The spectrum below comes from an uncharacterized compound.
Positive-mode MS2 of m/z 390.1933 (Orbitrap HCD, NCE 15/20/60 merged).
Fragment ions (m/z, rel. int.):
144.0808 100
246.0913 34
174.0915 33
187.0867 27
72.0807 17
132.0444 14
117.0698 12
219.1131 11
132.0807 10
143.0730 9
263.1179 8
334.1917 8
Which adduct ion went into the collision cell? [M+H]+. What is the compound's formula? C22H23N5O2. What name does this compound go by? EiM07-17983. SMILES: CC(C)C(C(=O)NCCc1c[nH]c2ccccc12)n1nnc2ccccc2c1=O.
